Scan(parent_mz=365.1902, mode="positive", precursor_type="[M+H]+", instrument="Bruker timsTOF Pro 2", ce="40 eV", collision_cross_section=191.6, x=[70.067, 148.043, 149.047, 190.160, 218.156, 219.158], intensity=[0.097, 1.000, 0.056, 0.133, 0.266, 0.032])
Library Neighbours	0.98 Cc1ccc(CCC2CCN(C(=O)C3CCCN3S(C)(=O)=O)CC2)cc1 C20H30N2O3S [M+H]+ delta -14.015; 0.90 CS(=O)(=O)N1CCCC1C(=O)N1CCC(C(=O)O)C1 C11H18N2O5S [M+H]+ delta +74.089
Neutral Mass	364.1821
Formula	C19H28N2O3S
Smiles	CS(=O)(=O)N1CCCC1C(=O)N1CCC(CCc2ccccc2)CC1
